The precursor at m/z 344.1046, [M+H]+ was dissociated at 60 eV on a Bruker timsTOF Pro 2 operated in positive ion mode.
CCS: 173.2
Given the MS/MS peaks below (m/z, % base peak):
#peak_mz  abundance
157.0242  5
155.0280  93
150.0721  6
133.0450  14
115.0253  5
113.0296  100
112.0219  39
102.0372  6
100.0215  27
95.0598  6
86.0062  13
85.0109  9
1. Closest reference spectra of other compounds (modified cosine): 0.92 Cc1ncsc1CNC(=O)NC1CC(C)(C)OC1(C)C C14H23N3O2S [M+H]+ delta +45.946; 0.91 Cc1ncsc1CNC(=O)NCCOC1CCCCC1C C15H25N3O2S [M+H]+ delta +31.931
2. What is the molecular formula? C15H16F3N3OS
3. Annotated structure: Cc1ncsc1CNC(=O)NCCc1ccccc1C(F)(F)F
